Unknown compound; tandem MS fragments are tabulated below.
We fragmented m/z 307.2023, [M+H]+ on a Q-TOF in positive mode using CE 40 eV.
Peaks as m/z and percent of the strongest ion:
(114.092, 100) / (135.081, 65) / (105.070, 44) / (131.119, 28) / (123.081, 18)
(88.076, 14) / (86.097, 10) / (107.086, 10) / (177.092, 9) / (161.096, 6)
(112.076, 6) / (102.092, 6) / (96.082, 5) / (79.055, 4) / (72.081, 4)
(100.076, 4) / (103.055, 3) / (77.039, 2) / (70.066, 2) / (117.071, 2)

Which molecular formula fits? C17H26N2O3. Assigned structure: Cc1cc(C)cc(OCCC(=O)NCC2CN(C)CCO2)c1.
